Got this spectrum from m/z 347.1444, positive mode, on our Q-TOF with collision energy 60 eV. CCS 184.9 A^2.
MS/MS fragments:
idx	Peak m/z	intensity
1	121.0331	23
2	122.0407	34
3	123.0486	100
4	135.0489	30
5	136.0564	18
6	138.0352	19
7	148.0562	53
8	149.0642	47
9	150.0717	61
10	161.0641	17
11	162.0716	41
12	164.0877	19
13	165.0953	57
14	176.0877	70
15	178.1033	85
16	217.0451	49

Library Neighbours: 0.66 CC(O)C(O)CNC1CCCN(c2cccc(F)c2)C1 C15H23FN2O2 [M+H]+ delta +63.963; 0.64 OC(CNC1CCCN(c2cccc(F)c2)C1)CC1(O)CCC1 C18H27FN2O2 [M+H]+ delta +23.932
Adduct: [M+H]+
Neutral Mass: 346.1363
Formula: C15H23FN2O4S
Rdbe: 5
Groups: methoxy; aniline nitrogen; sulfonamide; benzene ring; morpholine; aryl fluoride
Smiles: CNS(=O)(=O)c1ccc(N2CC(COC)OC(C)(C)C2)c(F)c1
